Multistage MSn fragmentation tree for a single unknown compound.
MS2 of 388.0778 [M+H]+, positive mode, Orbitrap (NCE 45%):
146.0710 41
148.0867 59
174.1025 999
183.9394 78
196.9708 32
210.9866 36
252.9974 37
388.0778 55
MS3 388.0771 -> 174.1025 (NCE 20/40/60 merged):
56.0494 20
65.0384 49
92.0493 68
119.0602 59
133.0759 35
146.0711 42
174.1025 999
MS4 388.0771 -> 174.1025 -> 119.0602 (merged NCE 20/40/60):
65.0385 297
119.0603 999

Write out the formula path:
C17H19BrN5O+ -(C7H7BrN2O)-> C10H12N3+ -(C3H5N)-> C7H7N2+
FORMULA	C17H18BrN5O
SMILES	CN(C(=O)c1cncc(Br)c1)C1CN(c2cc3c(nn2)CCC3)C1
